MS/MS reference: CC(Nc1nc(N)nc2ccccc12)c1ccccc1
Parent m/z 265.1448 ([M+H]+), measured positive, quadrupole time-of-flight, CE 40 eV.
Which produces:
high, 30-100%: 161.0824 [C8H9N4+] 144.0561 [C8H6N3+] 105.0704 [C8H9+]
mid, 5-30%: 119.0606 117.0450 103.0546 [C8H7+] 79.0546 [C6H7+] 77.0391 [C6H5+]
